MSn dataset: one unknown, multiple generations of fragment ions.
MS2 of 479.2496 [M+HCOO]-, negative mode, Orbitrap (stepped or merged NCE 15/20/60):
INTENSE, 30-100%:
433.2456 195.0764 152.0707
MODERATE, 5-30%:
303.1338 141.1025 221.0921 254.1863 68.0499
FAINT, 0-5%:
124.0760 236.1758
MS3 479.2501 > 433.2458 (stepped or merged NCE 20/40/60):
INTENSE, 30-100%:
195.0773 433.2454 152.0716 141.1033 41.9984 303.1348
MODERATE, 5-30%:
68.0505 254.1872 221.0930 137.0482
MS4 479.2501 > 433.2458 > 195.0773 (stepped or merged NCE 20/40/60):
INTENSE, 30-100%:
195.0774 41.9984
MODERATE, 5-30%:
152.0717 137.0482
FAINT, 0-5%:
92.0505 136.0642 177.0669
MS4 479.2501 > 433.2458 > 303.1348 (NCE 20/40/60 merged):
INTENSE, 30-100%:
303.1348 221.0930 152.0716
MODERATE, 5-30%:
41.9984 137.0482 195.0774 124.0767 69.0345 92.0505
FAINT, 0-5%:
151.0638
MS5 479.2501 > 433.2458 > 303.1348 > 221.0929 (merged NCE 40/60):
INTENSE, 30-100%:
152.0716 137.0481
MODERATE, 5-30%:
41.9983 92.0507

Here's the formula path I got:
C23H35N4O7- -(CH2O2)-> C22H33N4O5- -(C13H22N2O2)-> C9H11N2O3-
C23H35N4O7- -(CH2O2)-> C22H33N4O5- -(C6H14N2O)-> C16H19N2O4- -(C5H6O)-> C11H13N2O3-
- Write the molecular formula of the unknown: C22H34N4O5
- Top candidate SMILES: COC(=O)c1c(C)[nH]c(C(=O)N2CCC(CC(=O)NCCN3CCOCC3)CC2)c1C
